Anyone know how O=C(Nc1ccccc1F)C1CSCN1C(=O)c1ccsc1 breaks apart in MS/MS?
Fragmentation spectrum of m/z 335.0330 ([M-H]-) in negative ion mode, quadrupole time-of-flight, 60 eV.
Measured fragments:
110.041 (999), 84.975 (303), 118.030 (247), 82.996 (223), 90.035 (208), 107.992 (67), 150.002 (61), 176.018 (44), 177.997 (32), 144.046 (23)
Collision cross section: 174.1
